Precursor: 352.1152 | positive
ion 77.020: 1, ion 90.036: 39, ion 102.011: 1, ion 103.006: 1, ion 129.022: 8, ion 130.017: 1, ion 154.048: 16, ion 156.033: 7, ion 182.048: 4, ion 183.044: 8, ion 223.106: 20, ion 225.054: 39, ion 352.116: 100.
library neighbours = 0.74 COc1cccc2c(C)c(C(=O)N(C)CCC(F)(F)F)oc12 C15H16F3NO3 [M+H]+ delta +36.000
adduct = [M+H]+
candidate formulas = C13H17ClF3N5O (+1.6 ppm), C12H21N3O7S (-6.0 ppm), C13H17N7O3S (-9.8 ppm); 92 CHNOPSFCl formulas within 10 ppm
formula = C13H17ClF3N5O
fragments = 225.054 C9H10ClN4O+; 182.048 C8H9ClN3+; 156.033 C6H7ClN3+; 154.048 C5H7F3NO+
smiles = CN(CCC(F)(F)F)C(=O)N1CCN(c2ncncc2Cl)CC1
instrument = Bruker timsTOF Pro 2
collision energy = stepped 20/40/60 eV
ccs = 167.3
